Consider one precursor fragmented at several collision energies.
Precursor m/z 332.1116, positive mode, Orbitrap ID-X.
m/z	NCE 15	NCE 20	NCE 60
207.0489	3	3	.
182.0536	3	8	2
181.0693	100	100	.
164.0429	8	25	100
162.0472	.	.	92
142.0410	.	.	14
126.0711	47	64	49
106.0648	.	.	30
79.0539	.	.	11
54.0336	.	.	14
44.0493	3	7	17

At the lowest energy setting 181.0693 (C5H8F3N4+) is the base peak; at the highest, 164.0429 (C5H5F3N3+) is.
ADDUCT	[M+H]+
FORMULA	C13H13F4N5O
SMILES	[nH]1nc(C(F)(F)F)nc1C(C)NC(=O)Nc1cccc(C)c1F
